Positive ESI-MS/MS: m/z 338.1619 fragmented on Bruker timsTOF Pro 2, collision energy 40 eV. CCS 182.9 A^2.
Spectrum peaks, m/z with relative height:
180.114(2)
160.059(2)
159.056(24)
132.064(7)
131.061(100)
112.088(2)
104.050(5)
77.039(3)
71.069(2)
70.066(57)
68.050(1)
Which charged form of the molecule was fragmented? [M+H]+. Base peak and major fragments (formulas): 159.056 C9H7N2O+, 131.061 C8H7N2+, 70.066 C4H8N+. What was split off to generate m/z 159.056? C9H13N3O. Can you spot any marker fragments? 77.039 = phenyl, 70.066 = pyrrolinium (proline/pyrrolidine immonium). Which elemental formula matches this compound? C18H19N5O2. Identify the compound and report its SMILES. O=C(Cc1n[nH]c2ccccc12)N1CCCC1c1noc(C2CC2)n1.
